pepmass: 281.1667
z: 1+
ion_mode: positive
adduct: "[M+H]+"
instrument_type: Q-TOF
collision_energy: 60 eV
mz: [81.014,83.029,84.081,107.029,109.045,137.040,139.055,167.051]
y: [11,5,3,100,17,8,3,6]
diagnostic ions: 109.045 = fluorobenzyl, 84.081 = tetrahydropyridinium (piperidine type)
formula: C15H21FN2O2
smiles: COCc1cc(C(=O)N(C)C2CCNCC2)ccc1F
